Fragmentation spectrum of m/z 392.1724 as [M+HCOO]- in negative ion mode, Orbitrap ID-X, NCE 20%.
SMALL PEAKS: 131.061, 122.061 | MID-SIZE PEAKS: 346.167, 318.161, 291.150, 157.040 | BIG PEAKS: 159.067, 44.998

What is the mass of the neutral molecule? 347.1746. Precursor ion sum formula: C21H22N5O3-. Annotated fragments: 346.167 C20H20N5O-; 159.067 C8H7N4-; 122.061 C7H8NO-. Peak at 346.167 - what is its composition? C20H20N5O-. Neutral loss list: CH2O2 (formic acid from the adduct) to 346.167. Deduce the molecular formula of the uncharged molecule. C20H21N5O. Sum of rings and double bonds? 13. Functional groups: amide, benzene ring. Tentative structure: CC1(c2ccccc2)CC(NC(=O)Cc2ccc(-n3cnnn3)cc2)C1.
